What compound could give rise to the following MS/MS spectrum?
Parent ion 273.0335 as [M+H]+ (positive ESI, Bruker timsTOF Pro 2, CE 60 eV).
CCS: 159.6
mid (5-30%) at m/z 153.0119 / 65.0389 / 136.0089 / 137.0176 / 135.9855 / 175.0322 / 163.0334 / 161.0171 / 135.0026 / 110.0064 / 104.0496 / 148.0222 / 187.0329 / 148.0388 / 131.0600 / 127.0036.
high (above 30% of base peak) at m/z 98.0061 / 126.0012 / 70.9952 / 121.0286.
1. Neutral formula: C13H8N2O3S
2. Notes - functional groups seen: benzene ring; thiophene; pyrimidine
3. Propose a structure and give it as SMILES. c1nc(Oc2ccc3c(c2)OCO3)c2sccc2n1
